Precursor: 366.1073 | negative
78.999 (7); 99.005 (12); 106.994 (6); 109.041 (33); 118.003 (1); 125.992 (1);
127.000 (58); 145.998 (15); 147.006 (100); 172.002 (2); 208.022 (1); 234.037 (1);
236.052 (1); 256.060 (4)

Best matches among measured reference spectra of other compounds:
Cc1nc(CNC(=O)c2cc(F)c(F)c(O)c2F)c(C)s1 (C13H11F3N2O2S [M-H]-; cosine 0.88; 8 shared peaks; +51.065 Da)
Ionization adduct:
[M-H]-
Neutral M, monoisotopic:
367.1144
Which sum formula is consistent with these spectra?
C17H16F3N3O3
Molecular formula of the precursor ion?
C17H15F3N3O3-
Substructures:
amide, phenol, benzene ring, aryl fluoride
Give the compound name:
N-[1-(5-cyclopropyl-1,2,4-oxadiazol-3-yl)cyclopentyl]-2,4,5-trifluoro-3-hydroxybenzamide
Structure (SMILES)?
O=C(NC1(c2noc(C3CC3)n2)CCCC1)c1cc(F)c(F)c(O)c1F
MS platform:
Bruker timsTOF Pro 2
Collision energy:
60 eV
CCS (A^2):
188.0
